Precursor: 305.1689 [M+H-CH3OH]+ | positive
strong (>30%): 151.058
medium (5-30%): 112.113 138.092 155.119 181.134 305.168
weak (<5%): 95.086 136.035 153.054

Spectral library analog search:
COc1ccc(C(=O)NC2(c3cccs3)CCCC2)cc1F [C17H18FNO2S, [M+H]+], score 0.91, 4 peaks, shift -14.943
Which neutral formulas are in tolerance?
C18H28N2O2S (+2.0 ppm), C18H25FN2O3 (+8.7 ppm), C13H26F2N6S (-8.7 ppm); 32 CHNOPSFCl formulas within 10 ppm
Elemental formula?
C18H28N2O2S
Top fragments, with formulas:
181.134 C10H17N2O+; 155.119 C8H15N2O+; 151.058 C9H11S+; 138.092 C8H12NO+; 112.113 C7H14N+
Unsaturation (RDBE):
6
Give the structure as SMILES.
COC1(C)CCCN(C(=O)NC(C)c2ccc(SC)cc2)CC1
Which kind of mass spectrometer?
Bruker timsTOF Pro 2
Which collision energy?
20 eV
CCS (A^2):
175.7
